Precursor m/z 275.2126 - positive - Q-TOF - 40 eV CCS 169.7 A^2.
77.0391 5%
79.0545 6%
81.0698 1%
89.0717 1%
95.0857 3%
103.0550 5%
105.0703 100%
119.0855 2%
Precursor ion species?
[M+H]+
Give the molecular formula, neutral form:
C17H26N2O
Precursor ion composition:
C17H27N2O+
What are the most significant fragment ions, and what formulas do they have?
105.0703 C8H9+, 103.0550 C8H7+, 95.0857 C7H11+, 79.0545 C6H7+, 77.0391 C6H5+
Are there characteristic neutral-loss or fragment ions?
77.0391 = phenyl
Degree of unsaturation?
6
Molecular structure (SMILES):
Cc1cccc(C2(CNC(C)C(N)=O)CCCCC2)c1
